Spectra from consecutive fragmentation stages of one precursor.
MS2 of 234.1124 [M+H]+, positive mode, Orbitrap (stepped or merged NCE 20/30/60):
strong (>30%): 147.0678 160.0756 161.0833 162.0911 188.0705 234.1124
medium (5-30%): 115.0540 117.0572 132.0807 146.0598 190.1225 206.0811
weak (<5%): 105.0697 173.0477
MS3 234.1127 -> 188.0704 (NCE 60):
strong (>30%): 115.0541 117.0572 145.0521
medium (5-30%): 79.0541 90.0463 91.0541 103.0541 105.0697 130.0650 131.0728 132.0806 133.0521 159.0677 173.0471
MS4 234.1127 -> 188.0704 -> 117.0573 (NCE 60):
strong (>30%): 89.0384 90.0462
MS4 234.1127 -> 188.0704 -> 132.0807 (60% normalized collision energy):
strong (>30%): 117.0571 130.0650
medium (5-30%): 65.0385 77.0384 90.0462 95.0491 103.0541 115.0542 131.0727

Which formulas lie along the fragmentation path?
C13H16NO3+ -(C2H6O)-> C11H10NO2+ -(C3H3O2)-> C8H7N+
C13H16NO3+ -(C2H6O)-> C11H10NO2+ -(C2O2)-> C9H10N+
1. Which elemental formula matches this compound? C13H15NO3
2. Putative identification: Mecarbinate
3. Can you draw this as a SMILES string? CCOC(=O)c1c(C)n(C)c2ccc(O)cc12
